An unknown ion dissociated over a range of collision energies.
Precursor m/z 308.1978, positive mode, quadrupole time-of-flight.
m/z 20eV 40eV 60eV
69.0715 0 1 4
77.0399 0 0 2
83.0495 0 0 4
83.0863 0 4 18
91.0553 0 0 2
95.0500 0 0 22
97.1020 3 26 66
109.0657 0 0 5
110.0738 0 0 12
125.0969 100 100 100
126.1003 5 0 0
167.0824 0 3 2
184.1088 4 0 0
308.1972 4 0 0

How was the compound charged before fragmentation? [M+H]+. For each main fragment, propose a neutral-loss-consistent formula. 125.0969 C8H13O+; 97.1020 C7H13+; 95.0500 C6H7O+; 83.0863 C6H11+. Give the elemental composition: C16H25N3O3. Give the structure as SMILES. Cc1noc(C2OCCC2CNC(=O)C2C(C)(C)C2(C)C)n1. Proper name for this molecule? 2,2,3,3-tetramethyl-N-{[(2S,3S)-2-(3-methyl-1,2,4-oxadiazol-5-yl)oxolan-3-yl]methyl}cyclopropane-1-carboxamide.
